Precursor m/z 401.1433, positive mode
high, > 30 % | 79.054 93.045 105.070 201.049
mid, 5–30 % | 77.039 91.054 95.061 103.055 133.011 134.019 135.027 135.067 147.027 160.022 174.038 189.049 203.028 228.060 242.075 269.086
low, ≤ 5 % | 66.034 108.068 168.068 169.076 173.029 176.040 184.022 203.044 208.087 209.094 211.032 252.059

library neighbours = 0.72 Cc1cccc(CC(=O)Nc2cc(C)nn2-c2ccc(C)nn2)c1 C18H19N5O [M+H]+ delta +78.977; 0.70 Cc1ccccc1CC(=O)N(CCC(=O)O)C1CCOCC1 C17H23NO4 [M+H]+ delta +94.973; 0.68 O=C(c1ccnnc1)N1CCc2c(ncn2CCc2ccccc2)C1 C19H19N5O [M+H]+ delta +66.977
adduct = [M+H]+
candidate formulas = C23H20N4OS (+0.6 ppm), C20H21ClF4N2 (+7.7 ppm), C22H21FO6 (+9.5 ppm); 157 CHNOPSFCl formulas within 10 ppm
formula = C23H20N4OS
smiles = Cc1nccc(C(=O)N(CCc2ccccc2)c2nc(-c3ccccc3)cs2)n1
name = 2-methyl-N-(4-phenyl-1,3-thiazol-2-yl)-N-(2-phenylethyl)pyrimidine-4-carboxamide
instrument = Bruker timsTOF Pro 2
collision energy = 60 eV
ccs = 192.4
